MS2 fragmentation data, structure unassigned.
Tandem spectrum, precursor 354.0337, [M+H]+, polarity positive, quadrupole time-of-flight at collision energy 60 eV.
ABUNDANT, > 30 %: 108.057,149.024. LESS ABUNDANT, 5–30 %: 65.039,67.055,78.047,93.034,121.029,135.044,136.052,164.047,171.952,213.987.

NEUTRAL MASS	353.0263
PRECURSOR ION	C15H17BrNO4+
FRAGMENTS	171.952 C6H5BrO+, 149.024 C8H5O3+, 108.057 C7H8O+, 78.047 C6H6+, 67.055 C5H7+
FORMULA	C15H16BrNO4
RDBE	8
GROUPS	carboxylic acid, amide, methoxy, benzene ring, aryl bromide
SMILES	COc1ccc(C(NC(=O)C2CC=CC2)C(=O)O)cc1Br
